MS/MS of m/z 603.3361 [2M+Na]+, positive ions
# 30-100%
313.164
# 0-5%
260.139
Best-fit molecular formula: C15H22N4O2
Key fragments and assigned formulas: 313.164 C15H22N4NaO2+, 260.139 C14H18N3O2+
Record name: N-[1-(2-cyanoethyl)-5-methyl-1H-pyrazol-3-yl]-2-ethyloxane-3-carboxamide
Give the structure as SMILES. CCC1OCCCC1C(=O)Nc1cc(C)n(CCC#N)n1
MS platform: Bruker timsTOF Pro 2
Collision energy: 20/40/60 eV combined
CCS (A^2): 245.6
